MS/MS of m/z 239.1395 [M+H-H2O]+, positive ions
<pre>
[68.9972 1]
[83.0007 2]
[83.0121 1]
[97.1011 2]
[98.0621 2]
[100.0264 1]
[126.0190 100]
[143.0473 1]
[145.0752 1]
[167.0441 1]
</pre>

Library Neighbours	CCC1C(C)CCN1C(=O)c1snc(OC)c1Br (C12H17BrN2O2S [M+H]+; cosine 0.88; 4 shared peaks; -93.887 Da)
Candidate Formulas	C12H20N2O4 (+1.9 ppm), C9H21FN2O5 (-2.6 ppm), C13H16N6 (-3.3 ppm), C15H19F3 (-4.3 ppm); 11 CHNOPSFCl formulas within 10 ppm
Formula	C12H20N2O4
Fragments	126.0190 C5H4NO3+
Smiles	COc1cc(C(=O)NCC(O)CC(C)(C)C)on1
Instrument	Bruker timsTOF Pro 2
Collision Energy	40 eV
Ccs	160.6
